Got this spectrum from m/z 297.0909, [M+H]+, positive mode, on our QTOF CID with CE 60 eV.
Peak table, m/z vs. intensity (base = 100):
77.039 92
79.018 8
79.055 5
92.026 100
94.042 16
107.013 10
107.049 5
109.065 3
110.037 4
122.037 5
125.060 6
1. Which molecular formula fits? C13H16N2O4S
2. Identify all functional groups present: methoxy, benzene ring, pyrazole
3. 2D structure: COc1ccc(OC)c(S(=O)(=O)n2nc(C)cc2C)c1
